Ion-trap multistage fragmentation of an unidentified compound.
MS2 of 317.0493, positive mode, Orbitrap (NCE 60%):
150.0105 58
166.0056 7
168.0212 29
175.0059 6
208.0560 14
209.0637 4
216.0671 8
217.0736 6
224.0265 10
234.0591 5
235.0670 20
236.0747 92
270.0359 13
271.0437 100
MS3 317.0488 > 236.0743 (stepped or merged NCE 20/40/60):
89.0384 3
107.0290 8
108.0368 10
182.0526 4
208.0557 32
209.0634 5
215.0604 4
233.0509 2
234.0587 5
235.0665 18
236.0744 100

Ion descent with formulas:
C16H11ClFN2O2+ -(CH2ClO2)-> C15H9FN2+
Question: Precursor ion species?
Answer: [M+H]+
Question: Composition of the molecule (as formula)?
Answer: C16H10ClFN2O2
Question: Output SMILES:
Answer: O=C(O)c1cc(Nc2ccc(F)cc2)c2cccc(Cl)c2n1
